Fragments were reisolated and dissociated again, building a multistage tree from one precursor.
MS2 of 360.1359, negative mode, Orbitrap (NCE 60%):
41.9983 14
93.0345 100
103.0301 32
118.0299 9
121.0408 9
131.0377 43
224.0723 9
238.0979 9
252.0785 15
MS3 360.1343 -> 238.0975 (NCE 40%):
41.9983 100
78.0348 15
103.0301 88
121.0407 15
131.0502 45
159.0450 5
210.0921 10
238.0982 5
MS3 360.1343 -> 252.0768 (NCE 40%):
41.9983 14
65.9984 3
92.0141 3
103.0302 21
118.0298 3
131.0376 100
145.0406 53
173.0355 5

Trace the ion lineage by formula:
C21H18N3O3- -(C7H6O2)-> C14H12N3O-
C21H18N3O3- -(C7H8O)-> C14H10N3O2-
Q: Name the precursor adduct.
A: [M-H]-
Q: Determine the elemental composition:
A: C21H19N3O3
Q: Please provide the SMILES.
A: COc1ccc(C=NNC(=O)c2cccnc2)cc1COc1ccccc1
